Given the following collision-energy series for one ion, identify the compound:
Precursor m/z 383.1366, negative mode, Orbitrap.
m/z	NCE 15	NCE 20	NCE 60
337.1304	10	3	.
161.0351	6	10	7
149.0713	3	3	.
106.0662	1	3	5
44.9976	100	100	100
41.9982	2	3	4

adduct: [M+HCOO]-
fragments: 337.1304 C18H17N4O3-
formula: C18H18N4O3
smiles: Cc1cccc(NC(=O)NCCn2nc(-c3ccco3)ccc2=O)c1
